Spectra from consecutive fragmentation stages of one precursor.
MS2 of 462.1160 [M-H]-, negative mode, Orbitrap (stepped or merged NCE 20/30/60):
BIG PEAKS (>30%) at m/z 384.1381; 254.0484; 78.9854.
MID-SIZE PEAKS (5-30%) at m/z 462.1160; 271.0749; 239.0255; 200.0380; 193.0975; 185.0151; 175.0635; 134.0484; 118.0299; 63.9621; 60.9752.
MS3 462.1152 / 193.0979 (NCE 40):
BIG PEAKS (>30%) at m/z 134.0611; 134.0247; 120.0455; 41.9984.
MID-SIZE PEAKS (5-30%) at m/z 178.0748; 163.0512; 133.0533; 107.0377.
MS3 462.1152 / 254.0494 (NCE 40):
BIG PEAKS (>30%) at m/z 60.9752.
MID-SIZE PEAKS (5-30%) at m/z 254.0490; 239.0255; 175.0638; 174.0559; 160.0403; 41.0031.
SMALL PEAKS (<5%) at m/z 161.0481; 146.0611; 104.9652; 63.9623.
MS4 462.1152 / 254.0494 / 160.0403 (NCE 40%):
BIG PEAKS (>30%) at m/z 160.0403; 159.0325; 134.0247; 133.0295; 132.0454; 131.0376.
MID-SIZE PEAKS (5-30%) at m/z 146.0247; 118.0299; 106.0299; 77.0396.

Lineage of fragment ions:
C21H24N3O5S2-, minus C11H11NO3S2 gives C10H13N2O2-
C21H24N3O5S2-, minus C10H12N2OS gives C11H12NO4S-, minus C2H6O2S gives C9H6NO2-
1. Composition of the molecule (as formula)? C21H25N3O5S2
2. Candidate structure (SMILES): COc1ccc(N(C(C)C(=O)NN=Cc2ccc(OC3CSC3)cc2)S(C)(=O)=O)cc1
